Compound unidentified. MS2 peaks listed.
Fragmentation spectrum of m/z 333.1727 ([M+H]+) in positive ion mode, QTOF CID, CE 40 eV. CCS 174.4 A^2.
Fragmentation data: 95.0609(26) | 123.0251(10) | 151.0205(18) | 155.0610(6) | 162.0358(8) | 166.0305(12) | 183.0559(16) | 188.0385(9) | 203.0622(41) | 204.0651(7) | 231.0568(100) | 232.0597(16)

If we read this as [M+H]+, the neutral should be 333.1727 - 1.0073 = 332.1654 Da.
Elemental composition C17H21FN4O2 (+1.7 ppm, RDBE 9), picked from 42 formulas within 10 ppm.
Explaining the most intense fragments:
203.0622 C11H8FN2O+, loss of C6H14N2O
188.0385 C10H5FN2O+, loss of C7H17N2O
183.0559 C8H8FN2O2+, loss of C9H14N2
166.0305 C8H5FNO2+, loss of C9H17N3
151.0205 C8H4FO2+, loss of C9H18N4
123.0251 C7H4FO+, loss of C10H18N4O
95.0609 C5H7N2+, loss of C12H15FN2O2
Output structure CC(C)CN(Cc1cnn(C)c1)C(=O)c1cc(C(N)=O)ccc1F, formula C17H21FN4O2.
